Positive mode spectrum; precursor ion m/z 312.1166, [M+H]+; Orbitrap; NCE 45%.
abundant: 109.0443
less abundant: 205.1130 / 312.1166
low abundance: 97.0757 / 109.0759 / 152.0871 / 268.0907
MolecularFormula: C14H18FN3O2S. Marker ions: 109.0443 = fluorobenzyl. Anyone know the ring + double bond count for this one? 7. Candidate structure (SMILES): N(CCn1nc(C)cc1C)S(=O)(=O)Cc1cccc(F)c1.
